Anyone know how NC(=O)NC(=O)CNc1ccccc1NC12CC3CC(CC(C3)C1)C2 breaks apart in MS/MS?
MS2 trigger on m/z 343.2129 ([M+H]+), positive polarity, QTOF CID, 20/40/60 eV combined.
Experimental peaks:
77.039 31 C6H5+
79.055 62 C6H7+
91.055 23 C7H7+
93.070 93 C7H9+
107.086 71 C8H11+
135.117 999 C10H15+
283.181 31 C18H23N2O+
326.187 310 C19H24N3O2+
343.213 58 C19H27N4O2+
CCS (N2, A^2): 185.1
